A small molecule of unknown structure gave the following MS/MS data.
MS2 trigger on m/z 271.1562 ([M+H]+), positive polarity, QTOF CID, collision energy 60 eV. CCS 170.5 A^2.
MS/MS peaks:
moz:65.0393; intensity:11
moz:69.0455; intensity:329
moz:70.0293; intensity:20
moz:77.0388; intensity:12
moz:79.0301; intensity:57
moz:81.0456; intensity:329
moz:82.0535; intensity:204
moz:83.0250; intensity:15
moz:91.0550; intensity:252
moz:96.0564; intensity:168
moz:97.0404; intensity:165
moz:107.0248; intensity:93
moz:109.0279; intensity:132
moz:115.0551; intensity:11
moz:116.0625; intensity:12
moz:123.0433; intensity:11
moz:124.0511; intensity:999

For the [M+H]+ case the neutral comes to 271.1562 - 1.0073 = 270.1489 Da.
16 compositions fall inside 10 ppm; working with C15H18N4O (+3.2 ppm; RDBE 9).
Annotated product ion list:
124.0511 C5H6N3O+, loss of C10H13N
97.0404 C4H5N2O+, loss of C11H14N2
96.0564 C4H6N3+, loss of C11H13NO
91.0550 C7H7+, loss of C8H12N4O; benzyl/tropylium
82.0535 C4H6N2+, loss of C11H13N2O
81.0456 C4H5N2+, loss of C11H14N2O
69.0455 C3H5N2+, loss of C12H14N2O
Which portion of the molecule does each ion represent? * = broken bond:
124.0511 *C(=O)Nc1cnn(C)c1
96.0564 *Nc1cnn(C)c1
91.0550 *C(*)c1ccccc1
82.0535 *c1cnn(C)c1
The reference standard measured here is 3-methyl-N-(1-methyl-1H-pyrazol-4-yl)-2-phenylazetidine-1-carboxamide, C15H18N4O, C1(C)CN(C(=O)Nc2cnn(C)c2)C1c1ccccc1.
